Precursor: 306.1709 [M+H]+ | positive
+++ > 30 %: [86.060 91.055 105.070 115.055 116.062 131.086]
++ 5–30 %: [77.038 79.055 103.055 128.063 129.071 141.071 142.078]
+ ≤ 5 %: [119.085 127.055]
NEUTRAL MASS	305.1627
CANDIDATE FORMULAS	C18H19N5 (-1.4 ppm), C17H23NO4 (+3.0 ppm), C7H22ClF2N9 (-6.1 ppm), C12H23F4NO3 (+7.3 ppm), C14H27NO4S (-8.0 ppm); 18 CHNOPSFCl formulas within 10 ppm
FORMULA	C17H23NO4
DIAGNOSTIC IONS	91.055 = benzyl/tropylium, 77.038 = phenyl
RDBE	7
SMILES	c1cc(C)ccc1CCCCC(=O)N1CCOCC1C(=O)O
INSTRUMENT	Bruker timsTOF Pro 2
COLLISION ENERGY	60 eV
CCS	170.3
